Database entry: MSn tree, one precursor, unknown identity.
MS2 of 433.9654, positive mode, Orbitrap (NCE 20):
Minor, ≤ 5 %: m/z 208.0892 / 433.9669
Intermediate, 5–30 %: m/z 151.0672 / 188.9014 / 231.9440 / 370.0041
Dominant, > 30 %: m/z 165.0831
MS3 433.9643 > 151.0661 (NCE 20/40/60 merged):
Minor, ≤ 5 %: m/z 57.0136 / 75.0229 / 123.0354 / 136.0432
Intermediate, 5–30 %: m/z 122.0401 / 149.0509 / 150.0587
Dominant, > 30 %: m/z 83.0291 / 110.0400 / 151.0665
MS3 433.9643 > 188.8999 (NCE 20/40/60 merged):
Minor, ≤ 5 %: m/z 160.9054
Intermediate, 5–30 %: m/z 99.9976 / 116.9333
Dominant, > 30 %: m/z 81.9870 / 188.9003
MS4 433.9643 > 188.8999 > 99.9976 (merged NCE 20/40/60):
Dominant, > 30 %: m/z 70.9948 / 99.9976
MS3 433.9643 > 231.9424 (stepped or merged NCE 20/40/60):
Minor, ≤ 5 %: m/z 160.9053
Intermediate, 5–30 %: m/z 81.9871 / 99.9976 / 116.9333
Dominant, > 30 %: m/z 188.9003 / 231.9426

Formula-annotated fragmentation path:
C14H14BrFN3O3S2+ -(C6H6BrNO3S2)-> C8H8FN2+
C14H14BrFN3O3S2+ -(C9H12FN3O2S)-> C5H2BrOS+
C14H14BrFN3O3S2+ -(C7H7FN2O2S)-> C7H7BrNOS+
- Which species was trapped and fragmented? [M+H]+
- Which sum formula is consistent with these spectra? C14H13BrFN3O3S2
- Elucidated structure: CN1c2ccc(F)cc2N(CCNC(=O)c2cc(Br)cs2)S1(=O)=O
